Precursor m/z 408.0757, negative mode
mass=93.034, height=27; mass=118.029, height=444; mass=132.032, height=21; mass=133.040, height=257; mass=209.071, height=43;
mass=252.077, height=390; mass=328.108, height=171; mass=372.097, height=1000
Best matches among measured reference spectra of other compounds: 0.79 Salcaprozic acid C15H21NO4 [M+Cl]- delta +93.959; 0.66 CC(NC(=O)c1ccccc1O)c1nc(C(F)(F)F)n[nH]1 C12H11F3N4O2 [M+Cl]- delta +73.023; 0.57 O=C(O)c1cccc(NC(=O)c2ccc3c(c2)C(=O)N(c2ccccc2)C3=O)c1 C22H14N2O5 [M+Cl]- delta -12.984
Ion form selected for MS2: [M+Cl]-
Neutral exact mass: 373.1063
Write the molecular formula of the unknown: C21H15N3O4
Which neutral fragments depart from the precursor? ClH (hydrogen chloride) to 372.097
Class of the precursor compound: Organoheterocyclic compounds > Azoles > Triazoles
What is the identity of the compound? Deferasirox
Structure, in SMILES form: O=C(O)c1ccc(-n2nc(-c3ccccc3O)nc2-c2ccccc2O)cc1
Instrument: Orbitrap ID-X
CE: NCE 15/20/60 merged
